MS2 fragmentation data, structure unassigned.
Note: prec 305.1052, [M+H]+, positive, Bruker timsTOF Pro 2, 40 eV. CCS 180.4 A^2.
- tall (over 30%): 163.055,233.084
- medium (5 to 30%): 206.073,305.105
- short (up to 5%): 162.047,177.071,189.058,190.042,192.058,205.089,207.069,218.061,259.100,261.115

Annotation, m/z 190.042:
C9H5FN3O+
What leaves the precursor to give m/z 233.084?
C3H4O2
Molecular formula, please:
C14H13FN4O3
Assigned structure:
O=C(NC1CC(C(=O)O)C1)c1ccc(-n2cncn2)c(F)c1
